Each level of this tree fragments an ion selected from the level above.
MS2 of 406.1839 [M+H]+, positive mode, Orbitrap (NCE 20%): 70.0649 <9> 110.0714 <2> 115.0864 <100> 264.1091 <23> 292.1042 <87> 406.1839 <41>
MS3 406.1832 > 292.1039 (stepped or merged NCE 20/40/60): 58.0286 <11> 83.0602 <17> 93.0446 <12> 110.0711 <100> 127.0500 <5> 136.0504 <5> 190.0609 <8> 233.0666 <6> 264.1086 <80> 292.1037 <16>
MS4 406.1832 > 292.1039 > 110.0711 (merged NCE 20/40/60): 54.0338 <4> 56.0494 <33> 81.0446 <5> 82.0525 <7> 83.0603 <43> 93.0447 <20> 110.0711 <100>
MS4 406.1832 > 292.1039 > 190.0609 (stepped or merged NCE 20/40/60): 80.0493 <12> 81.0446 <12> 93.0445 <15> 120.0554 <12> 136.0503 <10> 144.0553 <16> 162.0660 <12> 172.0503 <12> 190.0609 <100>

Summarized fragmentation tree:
C17H24N7O5+ -(C5H10N2O)-> C12H14N5O4+ -(C7H6N2O4)-> C5H8N3+
C17H24N7O5+ -(C5H10N2O)-> C12H14N5O4+ -(C3H6N2O2)-> C9H8N3O2+
Formula	C17H23N7O5
Class	Amino acids, peptides, and analogues
Smiles	CN1C(=O)CC(C(=O)NC(Cc2cnc[nH]2)C(=O)N2CCCC2C(N)=O)NC1=O
Name	Taltirelin
